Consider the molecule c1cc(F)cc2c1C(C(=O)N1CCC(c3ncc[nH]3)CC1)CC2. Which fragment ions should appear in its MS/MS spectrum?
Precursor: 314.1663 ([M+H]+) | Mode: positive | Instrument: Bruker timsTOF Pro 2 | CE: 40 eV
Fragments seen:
135.0610:100% = C9H8F+
152.1189:44%
150.1030:12% = C8H12N3+
115.0547:6% = C9H7+
121.0765:5% = C7H9N2+
135.0926:5%
133.0452:3% = C9H6F+
82.0655:2% = C5H8N+
109.0452:2% = C7H6F+
296.1558:2% = C18H19FN3+
CCS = 169.5
